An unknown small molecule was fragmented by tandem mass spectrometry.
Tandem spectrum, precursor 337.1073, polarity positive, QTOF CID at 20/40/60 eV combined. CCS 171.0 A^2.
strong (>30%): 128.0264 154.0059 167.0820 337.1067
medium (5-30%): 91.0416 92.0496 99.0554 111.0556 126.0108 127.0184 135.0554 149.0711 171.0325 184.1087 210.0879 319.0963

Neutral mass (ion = [M+H]+): 337.1073 - 1.0073 = 336.1000 Da.
Formula: C15H17ClN4O3, +3.3 ppm, RDBE 9 (one of 93 candidates at 10 ppm).
My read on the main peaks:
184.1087 C8H14N3O2+, loss of C7H4ClNO
171.0325 C7H8ClN2O+, loss of C8H10N2O2
167.0820 C8H11N2O2+, loss of C7H7ClN2O
154.0059 C7H5ClNO+, loss of C8H13N3O2
128.0264 C6H7ClN+, loss of C9H11N3O3
126.0108 C6H5ClN+, loss of C9H13N3O3
99.0554 C4H7N2O+, loss of C11H11ClN2O2
Cleavage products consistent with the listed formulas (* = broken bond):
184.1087 *NC1COCC1Oc1cnn(C)c1
171.0325 *NC(=O)Cc1ccncc1Cl
167.0820 *C1COCC1Oc1cnn(C)c1
154.0059 *C(=O)Cc1ccncc1Cl
Spectrum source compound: Cn1cc(OC2COCC2NC(=O)Cc2ccncc2Cl)cn1, C15H17ClN4O3.
This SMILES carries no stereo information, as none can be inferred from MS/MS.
